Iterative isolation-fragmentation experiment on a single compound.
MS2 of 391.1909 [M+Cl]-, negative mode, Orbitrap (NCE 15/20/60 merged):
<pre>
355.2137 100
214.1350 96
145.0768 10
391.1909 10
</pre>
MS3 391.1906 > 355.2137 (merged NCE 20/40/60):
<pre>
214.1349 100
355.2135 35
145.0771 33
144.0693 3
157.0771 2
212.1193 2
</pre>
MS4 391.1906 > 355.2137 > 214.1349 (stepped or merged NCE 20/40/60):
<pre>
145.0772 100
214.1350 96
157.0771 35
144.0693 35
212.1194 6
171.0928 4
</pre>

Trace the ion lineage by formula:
C20H28ClN4O2- -(ClH)-> C20H27N4O2- -(C7H11NO2)-> C13H16N3-
Formula: C20H28N4O2
Smiles: CCNC(=O)CCCC(=O)N1CCCC(c2nc3ccc(C)cc3[nH]2)C1
